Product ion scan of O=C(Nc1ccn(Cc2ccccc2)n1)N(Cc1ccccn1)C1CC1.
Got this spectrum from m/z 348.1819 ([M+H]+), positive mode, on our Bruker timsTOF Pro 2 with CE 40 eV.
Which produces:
{"peakList": {"91.055": 100,"92.050": 28,"93.057": 15,"94.065": 3,"117.058": 3,"132.081": 9,"149.108": 39,"175.087": 5,"200.082": 5}}
Collision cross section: 186.4
